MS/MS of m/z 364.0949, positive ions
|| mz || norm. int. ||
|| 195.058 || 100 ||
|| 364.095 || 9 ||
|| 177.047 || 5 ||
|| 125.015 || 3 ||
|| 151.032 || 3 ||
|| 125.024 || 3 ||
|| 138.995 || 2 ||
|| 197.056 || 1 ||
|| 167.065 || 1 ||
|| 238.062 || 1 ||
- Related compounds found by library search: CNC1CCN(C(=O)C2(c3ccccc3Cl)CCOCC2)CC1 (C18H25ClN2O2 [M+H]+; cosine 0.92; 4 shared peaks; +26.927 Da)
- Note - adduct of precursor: [M+H]+
- exact_mass_neutral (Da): 363.0874
- Which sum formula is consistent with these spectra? C18H18ClNO5
- Give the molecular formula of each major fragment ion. 195.058 C11H12ClO+; 177.047 C11H10Cl+; 151.032 C9H8Cl+; 125.015 C7H6Cl+
- Total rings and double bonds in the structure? 10
- Identify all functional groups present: carboxylic acid, amide, benzene ring, furan, aryl chloride
- Identified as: 5-({[4-(2-chlorophenyl)oxan-4-yl]formamido}methyl)furan-2-carboxylic acid
- Structural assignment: C1COCCC1(C(=O)NCc1ccc(C(=O)O)o1)c1ccccc1Cl
- Instrument: Bruker timsTOF Pro 2
- Which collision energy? 20 eV
- CCS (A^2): 174.5
